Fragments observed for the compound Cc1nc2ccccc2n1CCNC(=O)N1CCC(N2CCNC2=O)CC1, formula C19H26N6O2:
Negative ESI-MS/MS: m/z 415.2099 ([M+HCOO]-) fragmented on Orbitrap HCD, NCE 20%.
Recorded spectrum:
#m/z Intensität Zuordnung
44.9976 100
131.0608 6 C8H7N2-
369.2039 26 C19H25N6O2-
